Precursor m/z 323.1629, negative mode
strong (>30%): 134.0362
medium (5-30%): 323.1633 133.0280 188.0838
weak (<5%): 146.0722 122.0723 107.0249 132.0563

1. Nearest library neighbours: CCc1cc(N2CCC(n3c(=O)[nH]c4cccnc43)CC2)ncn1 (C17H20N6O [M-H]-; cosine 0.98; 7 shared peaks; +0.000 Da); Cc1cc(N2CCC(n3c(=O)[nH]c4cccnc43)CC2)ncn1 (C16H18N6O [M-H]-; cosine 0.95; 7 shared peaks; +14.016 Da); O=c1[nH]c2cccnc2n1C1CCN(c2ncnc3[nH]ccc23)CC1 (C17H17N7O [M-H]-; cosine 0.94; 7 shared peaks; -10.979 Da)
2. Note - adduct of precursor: [M-H]-
3. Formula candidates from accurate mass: C19H23F3O (+0.2 ppm), C17H20N6O (+1.0 ppm), C17H28N2S2 (+2.4 ppm), C12H20F4N6 (+5.0 ppm), C19H29ClS (+7.2 ppm); 34 CHNOPSFCl formulas within 10 ppm
4. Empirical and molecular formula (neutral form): C17H20N6O
5. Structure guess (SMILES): Cc1cc(N2CCC(n3c(=O)[nH]c4cccnc43)CC2)nc(C)n1
6. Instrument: Bruker timsTOF Pro 2
7. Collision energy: 40 eV
8. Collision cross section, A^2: 188.2
